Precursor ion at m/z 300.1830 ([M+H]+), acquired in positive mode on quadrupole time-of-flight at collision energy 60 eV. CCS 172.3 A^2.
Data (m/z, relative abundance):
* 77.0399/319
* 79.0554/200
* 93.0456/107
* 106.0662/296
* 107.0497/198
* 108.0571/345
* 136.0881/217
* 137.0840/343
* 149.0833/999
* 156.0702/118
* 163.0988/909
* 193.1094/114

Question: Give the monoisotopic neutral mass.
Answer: 299.1746
Question: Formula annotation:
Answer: C16H21N5O
Question: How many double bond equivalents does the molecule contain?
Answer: 9
Question: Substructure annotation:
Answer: aniline nitrogen; pyridine; morpholine; pyrimidine
Question: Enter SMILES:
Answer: Cc1cccc(CN(C)c2ccnc(N3CCOCC3)n2)n1
Question: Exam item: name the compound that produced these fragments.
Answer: N-methyl-N-[(6-methylpyridin-2-yl)methyl]-2-(morpholin-4-yl)pyrimidin-4-amine
